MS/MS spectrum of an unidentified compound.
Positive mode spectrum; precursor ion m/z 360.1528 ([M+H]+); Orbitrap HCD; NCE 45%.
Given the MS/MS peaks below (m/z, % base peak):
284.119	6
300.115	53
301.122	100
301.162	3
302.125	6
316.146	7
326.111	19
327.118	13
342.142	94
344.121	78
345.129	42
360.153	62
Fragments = 345.129 C19H16BN3O3+; 344.121 C19H15BN3O3+; 342.142 C20H17BN3O2+; 301.122 C19H15N3O+; 300.115 C19H14N3O+
Formula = C20H18BN3O3
Groups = methoxy, benzene ring, pyridine, pyrazole
Smiles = c1(OC)c(B(O)O)cccc1-c1nc2ccc3[nH]ncc3c2c2c1CCC2
